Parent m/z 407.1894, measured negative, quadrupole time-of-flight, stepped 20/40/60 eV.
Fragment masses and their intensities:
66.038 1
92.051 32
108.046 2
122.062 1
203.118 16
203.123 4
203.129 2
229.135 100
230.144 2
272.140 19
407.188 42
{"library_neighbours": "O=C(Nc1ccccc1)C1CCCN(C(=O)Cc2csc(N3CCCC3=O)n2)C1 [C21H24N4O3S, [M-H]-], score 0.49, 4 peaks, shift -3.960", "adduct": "[M-H]-", "formula": "C23H25FN4O2", "precursor_ion": "C23H24FN4O2-", "fragments": "229.135 C14H17N2O-, 203.118 C12H15N2O-, 92.051 C6H6N-", "smiles": "Cc1ccc(-c2noc(C(C)N3CCCC(C(=O)Nc4ccccc4)C3)n2)cc1F"}
